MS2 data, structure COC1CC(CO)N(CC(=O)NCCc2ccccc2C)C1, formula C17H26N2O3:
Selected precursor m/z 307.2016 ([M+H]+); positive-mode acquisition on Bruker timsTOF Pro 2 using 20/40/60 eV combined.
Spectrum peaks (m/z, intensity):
82.0656 (2, C5H8N+), 83.0495 (3, C5H7O+), 84.0814 (3, C5H10N+), 86.0603 (10, C4H8NO+), 94.0655 (3, C6H8N+), 112.0763 (8, C6H10NO+), 119.0860 (3, C9H11+), 144.1025 (100, C7H14NO2+), 275.1748 (2, C16H23N2O2+), 307.2026 (55, C17H27N2O3+)
Collision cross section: 172.1
